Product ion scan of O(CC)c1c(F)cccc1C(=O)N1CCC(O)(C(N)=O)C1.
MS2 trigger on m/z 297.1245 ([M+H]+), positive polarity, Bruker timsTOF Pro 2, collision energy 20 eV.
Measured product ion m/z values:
113.0717|0.02 = C5H9N2O+
139.0196|0.08 = C7H4FO2+
139.0559|0.22 = C8H8FO+
149.0397|0.02 = C9H6FO+
167.0510|1.00 = C9H8FO2+
297.1246|0.22 = C14H18FN2O4+
CCS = 161.2
